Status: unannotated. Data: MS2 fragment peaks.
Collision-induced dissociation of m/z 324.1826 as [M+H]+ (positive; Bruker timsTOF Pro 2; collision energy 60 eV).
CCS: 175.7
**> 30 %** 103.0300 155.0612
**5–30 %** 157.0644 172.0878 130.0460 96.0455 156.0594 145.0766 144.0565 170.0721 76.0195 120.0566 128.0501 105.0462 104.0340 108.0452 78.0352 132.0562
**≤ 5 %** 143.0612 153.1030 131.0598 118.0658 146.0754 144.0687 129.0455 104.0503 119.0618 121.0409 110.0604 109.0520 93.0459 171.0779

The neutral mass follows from [M+H]+ as 324.1826 - 1.0073 = 323.1753 Da.
10 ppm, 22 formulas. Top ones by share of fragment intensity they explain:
C15H22FN5O2 -1.3 ppm, 80%
C18H21N5O +2.2 ppm, 91%
C16H26N3O2P -2.9 ppm, 77%
C17H26ClN3O -3.5 ppm, 57%
C15H25N5OS -8.2 ppm, 82%
The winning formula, C18H21N5O, shows a +2.2 ppm deviation and RDBE 11.
Diagnostic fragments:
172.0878 C10H10N3+, loss of C8H12N2O
170.0721 C10H8N3+, loss of C8H14N2O
155.0612 C10H7N2+, loss of C8H15N3O
145.0766 C9H9N2+, loss of C9H13N3O
144.0565 C8H6N3+, loss of C10H16N2O
120.0566 C6H6N3+, loss of C12H16N2O
103.0300 C6H3N2+, loss of C12H19N3O
96.0455 C5H6NO+, loss of C13H16N4
76.0195 C5H2N+, loss of C13H20N4O
The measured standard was 2-[3-({2-[(dimethylamino)methyl]pyridin-4-yl}oxy)pyrrolidin-1-yl]pyridine-3-carbonitrile (C18H21N5O), SMILES CN(C)Cc1cc(OC2CCN(c3ncccc3C#N)C2)ccn1.
